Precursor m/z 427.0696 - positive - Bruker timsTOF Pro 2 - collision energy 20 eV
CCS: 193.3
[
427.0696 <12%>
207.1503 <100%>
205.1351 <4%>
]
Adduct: [M+H]+
Formula: C18H23BrN2O3S
Smiles: CC1CCC(Cc2nc(C(C)(C)S(=O)(=O)c3ccc(Br)cc3)no2)C1
